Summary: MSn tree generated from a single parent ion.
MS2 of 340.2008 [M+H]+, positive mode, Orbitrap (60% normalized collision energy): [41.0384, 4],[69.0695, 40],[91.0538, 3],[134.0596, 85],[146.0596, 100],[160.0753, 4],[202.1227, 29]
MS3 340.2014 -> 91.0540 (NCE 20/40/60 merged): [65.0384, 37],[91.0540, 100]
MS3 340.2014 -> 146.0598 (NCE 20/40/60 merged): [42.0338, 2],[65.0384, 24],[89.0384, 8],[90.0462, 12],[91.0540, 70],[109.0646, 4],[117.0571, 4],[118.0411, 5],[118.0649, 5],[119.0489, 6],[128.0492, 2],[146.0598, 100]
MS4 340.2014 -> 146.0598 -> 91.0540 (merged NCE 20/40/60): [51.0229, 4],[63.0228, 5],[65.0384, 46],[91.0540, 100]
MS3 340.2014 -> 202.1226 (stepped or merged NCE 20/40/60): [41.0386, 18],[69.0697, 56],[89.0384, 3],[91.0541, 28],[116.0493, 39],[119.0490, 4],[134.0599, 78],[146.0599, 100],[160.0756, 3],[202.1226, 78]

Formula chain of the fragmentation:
C20H26N3O2+ -(C13H19N3O2)-> C7H7+
C20H26N3O2+ -(C11H18N2O)-> C9H8NO+ -(C2HNO)-> C7H7+
C20H26N3O2+ -(C7H10N2O)-> C13H16NO+
formula: C20H25N3O2
smiles: C1(=O)c2ccccc2CN1C(C(=O)NCCn1cccc1)C(C)CC
